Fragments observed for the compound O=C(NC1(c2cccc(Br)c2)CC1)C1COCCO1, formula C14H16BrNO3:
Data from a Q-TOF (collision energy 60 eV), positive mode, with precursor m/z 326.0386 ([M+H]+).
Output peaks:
[116.063:100]
[115.054:80]
[132.081:43]
[133.088:32]
[87.044:17]
[198.983:14]
[118.066:12]
[117.056:12]
[91.055:12]
[214.004:10]
[212.009:7]
[181.963:6]
Collision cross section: 166.2
